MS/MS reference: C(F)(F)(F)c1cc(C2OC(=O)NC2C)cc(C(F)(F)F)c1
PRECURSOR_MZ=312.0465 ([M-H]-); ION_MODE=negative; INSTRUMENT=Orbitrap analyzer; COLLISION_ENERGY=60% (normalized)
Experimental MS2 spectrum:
{41.9980, 100} CNO-; {213.0134, 17} C8H3F6-; {195.0231, 7} C8H4F5-; {175.0166, 5} C8H3F4-; {155.0103, 2} C8H2F3-; {224.0315, 2} C11H5F3NO-; {193.0074, 2} C8H2F5-
